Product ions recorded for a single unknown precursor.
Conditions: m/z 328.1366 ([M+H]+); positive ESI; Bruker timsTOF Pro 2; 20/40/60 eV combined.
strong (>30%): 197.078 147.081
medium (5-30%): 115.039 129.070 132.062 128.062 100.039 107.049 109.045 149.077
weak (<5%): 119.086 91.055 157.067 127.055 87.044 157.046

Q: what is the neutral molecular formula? C16H19F2NO4. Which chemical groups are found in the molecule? ester, amide, methoxy, benzene ring. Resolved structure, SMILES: COC(=O)CCC(=O)NC1CCCc2cc(OC(F)F)ccc21. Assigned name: methyl 3-{[6-(difluoromethoxy)-1,2,3,4-tetrahydronaphthalen-1-yl]carbamoyl}propanoate.
